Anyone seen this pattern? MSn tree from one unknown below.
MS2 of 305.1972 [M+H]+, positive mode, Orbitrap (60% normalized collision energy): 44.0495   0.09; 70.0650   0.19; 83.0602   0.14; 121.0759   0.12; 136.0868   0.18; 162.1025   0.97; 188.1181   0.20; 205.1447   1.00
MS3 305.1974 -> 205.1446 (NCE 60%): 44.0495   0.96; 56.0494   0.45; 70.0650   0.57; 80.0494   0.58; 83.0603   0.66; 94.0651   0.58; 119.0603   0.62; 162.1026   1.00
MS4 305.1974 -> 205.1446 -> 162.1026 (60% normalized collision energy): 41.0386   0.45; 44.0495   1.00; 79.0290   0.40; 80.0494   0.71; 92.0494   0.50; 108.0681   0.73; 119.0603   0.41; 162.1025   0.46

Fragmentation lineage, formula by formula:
C16H25N4O2+ -(C5H8O2)-> C11H17N4+ -(C2H5N)-> C9H12N3+
1. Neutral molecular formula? C16H24N4O2
2. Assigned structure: CC(C)(C)OC(=O)N1CCN(c2ccc(C3CC3)nn2)CC1
